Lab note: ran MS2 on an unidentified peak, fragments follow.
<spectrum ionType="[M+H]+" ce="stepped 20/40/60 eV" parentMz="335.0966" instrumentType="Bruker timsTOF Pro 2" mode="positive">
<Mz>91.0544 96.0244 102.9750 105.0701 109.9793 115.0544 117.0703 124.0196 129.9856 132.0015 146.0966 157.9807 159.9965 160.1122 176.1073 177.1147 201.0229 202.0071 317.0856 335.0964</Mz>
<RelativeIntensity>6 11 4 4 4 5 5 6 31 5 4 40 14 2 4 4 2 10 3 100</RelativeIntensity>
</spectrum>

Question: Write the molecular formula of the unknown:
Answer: C17H16ClFN2O2
Question: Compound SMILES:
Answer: CC1(c2ccccc2)CN(C(=O)c2cncc(F)c2Cl)CCO1
Question: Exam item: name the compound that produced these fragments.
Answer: 4-(4-chloro-5-fluoropyridine-3-carbonyl)-2-methyl-2-phenylmorpholine
